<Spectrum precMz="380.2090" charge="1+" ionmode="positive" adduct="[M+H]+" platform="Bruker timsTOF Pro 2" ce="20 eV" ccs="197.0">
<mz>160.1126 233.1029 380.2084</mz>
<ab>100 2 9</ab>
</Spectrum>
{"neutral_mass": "379.2008", "precursor_ion": "C21H26N5O2+", "fragments": "160.1126 C11H14N+", "formula": "C21H25N5O2", "rdbe": "12", "groups": "amide; aniline nitrogen; benzene ring; pyrrolidine; pyrazole", "smiles": "Cc1cnn(Cc2cc(C(=O)N(C)Cc3ccccc3N3CCCC3)no2)c1"}
